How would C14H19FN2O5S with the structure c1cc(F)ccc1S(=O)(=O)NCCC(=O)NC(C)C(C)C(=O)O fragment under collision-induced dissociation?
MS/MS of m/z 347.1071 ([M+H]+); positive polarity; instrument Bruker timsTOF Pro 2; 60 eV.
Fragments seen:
strong (>30%): 95.029 [C6H4F+]
medium (5-30%): 75.024 123.036 158.991 [C6H4FO2S+]
weak (<5%): 74.015 [C6H2+] 113.040
Ion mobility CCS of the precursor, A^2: 175.2
